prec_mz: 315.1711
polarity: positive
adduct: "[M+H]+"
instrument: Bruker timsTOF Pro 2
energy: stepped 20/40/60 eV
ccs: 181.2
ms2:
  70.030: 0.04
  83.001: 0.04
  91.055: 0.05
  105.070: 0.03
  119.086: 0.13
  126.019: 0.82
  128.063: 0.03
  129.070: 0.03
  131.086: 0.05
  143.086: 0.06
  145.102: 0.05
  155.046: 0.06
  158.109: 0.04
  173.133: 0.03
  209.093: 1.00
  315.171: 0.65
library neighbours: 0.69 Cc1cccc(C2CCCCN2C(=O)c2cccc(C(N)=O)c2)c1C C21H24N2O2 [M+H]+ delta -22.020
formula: C18H22N2O3
fragments: 209.093 C10H13N2O3+, 126.019 C5H4NO3+, 119.086 C9H11+
diagnostic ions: 91.055 = benzyl/tropylium
groups: amide, methoxy, benzene ring, piperidine
smiles: COc1cc(C(=O)N2CCC(c3cc(C)ccc3C)CC2)on1
